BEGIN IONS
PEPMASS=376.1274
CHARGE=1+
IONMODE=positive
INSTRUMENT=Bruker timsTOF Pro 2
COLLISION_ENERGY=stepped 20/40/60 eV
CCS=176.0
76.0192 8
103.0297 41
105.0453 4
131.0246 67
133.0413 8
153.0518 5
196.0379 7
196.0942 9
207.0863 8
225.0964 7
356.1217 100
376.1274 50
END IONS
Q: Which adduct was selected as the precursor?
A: [M+H]+
Q: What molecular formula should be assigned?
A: C19H16F3N3O2
Q: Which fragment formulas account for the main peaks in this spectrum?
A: 356.1217 C19H16F2N3O2+; 225.0964 C12H13F2NO+; 196.0379 C10H5F3N+
Q: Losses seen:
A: FH (hydrogen fluoride) to 356.1217
Q: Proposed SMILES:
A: CC1COC(c2cccc(C(F)(F)F)c2)CN1C(=O)c1cnccc1C#N
